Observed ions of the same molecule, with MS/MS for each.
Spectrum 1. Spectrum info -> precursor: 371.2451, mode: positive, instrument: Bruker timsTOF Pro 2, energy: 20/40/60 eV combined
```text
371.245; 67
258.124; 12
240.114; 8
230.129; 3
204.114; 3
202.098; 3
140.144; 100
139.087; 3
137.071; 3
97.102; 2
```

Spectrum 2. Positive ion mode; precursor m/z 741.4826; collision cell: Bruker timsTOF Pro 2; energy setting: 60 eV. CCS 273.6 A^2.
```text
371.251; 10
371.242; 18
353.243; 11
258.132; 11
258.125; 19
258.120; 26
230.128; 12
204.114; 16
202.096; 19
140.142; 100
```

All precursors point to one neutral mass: 370.2378 from 371.2451 as [M+H]+; 370.2377 from 741.4826 as [2M+H]+.
Question: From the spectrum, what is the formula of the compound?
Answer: C21H30N4O2
Question: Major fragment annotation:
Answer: from the [M+H]+ precursor, 258.124 C14H16N3O2+, 240.114 C14H14N3O+, 230.129 C13H16N3O+, 204.114 C11H14N3O+, 140.144 C9H18N+
Question: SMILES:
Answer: Cc1c(NC(=O)C(C)N2CC(C)CC(C)C2)c(=O)n(-c2ccccc2)n1C
